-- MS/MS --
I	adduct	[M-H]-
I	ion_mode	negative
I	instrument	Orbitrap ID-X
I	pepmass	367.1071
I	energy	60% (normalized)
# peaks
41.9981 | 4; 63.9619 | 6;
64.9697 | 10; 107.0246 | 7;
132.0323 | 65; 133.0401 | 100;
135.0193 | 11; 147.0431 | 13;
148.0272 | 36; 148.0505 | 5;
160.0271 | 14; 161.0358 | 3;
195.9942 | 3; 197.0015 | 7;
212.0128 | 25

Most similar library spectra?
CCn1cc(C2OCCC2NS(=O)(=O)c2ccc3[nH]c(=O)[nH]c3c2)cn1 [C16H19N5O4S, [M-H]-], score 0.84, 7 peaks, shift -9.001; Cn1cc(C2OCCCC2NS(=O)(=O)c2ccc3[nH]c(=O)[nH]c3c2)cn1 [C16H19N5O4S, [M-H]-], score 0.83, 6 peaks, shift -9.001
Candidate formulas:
C16H27ClFO2PS (+0.5 ppm), C13H22FN2O7P (-1.3 ppm), C15H20N4O5S (-2.9 ppm), C13H14F2N8O3 (-3.6 ppm); 64 CHNOPSFCl formulas within 5 ppm
Molecular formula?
C15H20N4O5S
Any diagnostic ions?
41.9981 = cyanate
Output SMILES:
CC(NS(=O)(=O)c1ccc2[nH]c(=O)c(=O)[nH]c2c1)C(=O)NC(C)(C)C
